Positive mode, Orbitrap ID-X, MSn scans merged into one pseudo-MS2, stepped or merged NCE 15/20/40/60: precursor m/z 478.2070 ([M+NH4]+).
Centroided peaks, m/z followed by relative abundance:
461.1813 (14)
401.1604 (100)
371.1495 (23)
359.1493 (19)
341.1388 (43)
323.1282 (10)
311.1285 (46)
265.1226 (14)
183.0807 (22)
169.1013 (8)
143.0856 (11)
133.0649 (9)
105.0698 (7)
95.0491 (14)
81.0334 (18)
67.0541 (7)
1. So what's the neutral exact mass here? 460.1733
2. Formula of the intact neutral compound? C24H28O9
3. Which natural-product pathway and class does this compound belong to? Terpenoids > Diterpenoids
4. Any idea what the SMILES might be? CC(=O)OCC12C(=O)CC(C)C3(CC(c4ccoc4)OC3=O)C1CCC(OC(C)=O)C21CO1
5. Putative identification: Teucryeminone
6. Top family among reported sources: Lamiaceae
